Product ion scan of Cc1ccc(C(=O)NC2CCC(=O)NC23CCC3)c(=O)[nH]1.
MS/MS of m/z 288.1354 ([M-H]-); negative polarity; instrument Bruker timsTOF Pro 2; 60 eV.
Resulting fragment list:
66.035  29 C4H4N-
97.041  194 C4H5N2O-
107.037  52 C6H5NO-
108.046  999 C6H6NO-
125.071  30 C6H9N2O-
133.042  308 C7H5N2O-
134.024  30 C7H4NO2-
151.052  52 C7H7N2O2-
177.064  22
244.073  51 C12H10N3O3-
260.102  37 C13H14N3O3-
Ion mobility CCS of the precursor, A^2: 170.8
